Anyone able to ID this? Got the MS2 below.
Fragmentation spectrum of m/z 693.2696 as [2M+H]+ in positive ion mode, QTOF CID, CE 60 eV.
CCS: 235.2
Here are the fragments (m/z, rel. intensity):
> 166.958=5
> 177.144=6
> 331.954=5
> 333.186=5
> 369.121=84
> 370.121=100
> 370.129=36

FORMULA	C16H18F4N2O2
SMILES	NC(=O)CC1CCCN(C(=O)c2c(F)cccc2C(F)(F)F)CC1
